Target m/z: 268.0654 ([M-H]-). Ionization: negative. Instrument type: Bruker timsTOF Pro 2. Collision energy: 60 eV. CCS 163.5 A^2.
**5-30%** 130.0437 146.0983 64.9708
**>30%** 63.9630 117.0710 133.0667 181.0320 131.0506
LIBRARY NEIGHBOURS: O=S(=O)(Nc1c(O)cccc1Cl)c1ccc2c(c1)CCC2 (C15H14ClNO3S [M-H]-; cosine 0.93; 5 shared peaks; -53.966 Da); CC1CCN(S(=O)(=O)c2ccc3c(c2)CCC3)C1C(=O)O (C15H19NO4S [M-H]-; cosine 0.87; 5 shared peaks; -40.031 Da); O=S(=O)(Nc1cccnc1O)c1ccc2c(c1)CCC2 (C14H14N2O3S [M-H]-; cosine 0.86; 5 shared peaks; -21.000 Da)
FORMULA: C12H15NO4S
FRAGMENTS: 181.0320 C9H9O2S-, 117.0710 C9H9-, 63.9630 O2S-
GROUPS: carboxylic acid; sulfonamide; benzene ring
SMILES: CN(CC(=O)O)S(=O)(=O)c1ccc2c(c1)CCC2
NAME: 2-(N-methyl-2,3-dihydro-1H-indene-5-sulfonamido)acetic acid
